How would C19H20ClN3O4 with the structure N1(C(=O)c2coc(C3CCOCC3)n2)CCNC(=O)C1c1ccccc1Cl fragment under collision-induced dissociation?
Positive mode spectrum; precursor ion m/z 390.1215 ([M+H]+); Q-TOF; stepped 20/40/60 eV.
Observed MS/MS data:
(94.0657 4)
(122.0609 2)
(124.0765 3)
(125.0159 4)
(135.0566 2)
(150.0558 4)
(152.0713 4)
(161.0720 4)
(166.0430 2)
(179.0825 13)
(180.0664 24)
(193.0534 3)
(198.0776 3)
(220.1088 12)
(222.1242 15)
(223.1089 100)
(238.1192 9)
(278.1139 7)
(362.1266 63)
(390.1224 53)
CCS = 187.7
